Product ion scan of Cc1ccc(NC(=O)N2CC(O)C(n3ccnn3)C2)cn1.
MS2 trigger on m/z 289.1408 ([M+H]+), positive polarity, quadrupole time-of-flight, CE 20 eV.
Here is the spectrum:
86.0602   5 / 135.0556   100 / 155.0930   22 / 204.1137   7
289.1410   36
